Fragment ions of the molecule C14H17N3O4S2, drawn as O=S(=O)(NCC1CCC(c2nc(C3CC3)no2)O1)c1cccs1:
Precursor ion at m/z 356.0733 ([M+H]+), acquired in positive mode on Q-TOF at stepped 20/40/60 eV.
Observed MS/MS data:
{82.065; 8 (C5H8N+) | 82.995; 7 (C4H3S+) | 83.052; 12 | 98.990; 19 | 130.962; 4 (C4H3OS2+) | 138.038; 3 | 146.958; 100 (C4H3O2S2+) | 149.043; 7 | 163.984; 11 (C4H6NO2S2+) | 166.069; 8 | 175.984; 5 (C5H6NO2S2+) | 190.000; 6 (C6H8NO2S2+) | 192.114; 3 (C10H14N3O+) | 202.000; 10 (C7H8NO2S2+) | 246.026; 45 (C9H12NO3S2+) | 272.071; 23 (C10H14N3O4S+) | 356.074; 78 (C14H18N3O4S2+)}
